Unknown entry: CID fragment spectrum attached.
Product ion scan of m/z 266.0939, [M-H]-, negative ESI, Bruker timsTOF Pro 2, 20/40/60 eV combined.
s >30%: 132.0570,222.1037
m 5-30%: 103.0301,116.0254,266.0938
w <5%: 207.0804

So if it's [M-H]-, the molecule itself is 266.0939 + 1.0073 = 267.1012 Da.
Got 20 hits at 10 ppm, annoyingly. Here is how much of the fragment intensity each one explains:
C15H13N3O2 +1.5 ppm, 100%
C12H14FN3O3 -2.8 ppm, 100%
C13H18NO3P -4.7 ppm, 100%
C14H18ClNO2 -5.4 ppm, 100%
Tie-break: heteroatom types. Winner C15H13N3O2 (+1.5 ppm, RDBE 11); runner-up C12H14FN3O3 needs more element kinds.
Going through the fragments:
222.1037 C14H12N3-, loss of carbon dioxide (CO2)
132.0570 C7H6N3-, loss of C8H6O2
116.0254 C6H2N3-, loss of C9H10O2
103.0301 C6H3N2-, loss of C9H9NO2
Here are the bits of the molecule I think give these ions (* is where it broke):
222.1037 *c1ccc(CN(C)c2ccc(C#N)cn2)cc1
132.0570 *N(C)c1ccc(C#N)cn1
116.0254 *N(*)c1ccc(C#N)cn1
103.0301 *c1ccc(C#N)cn1
Correct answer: CN(Cc1ccc(C(=O)O)cc1)c1ccc(C#N)cn1 with formula C15H13N3O2
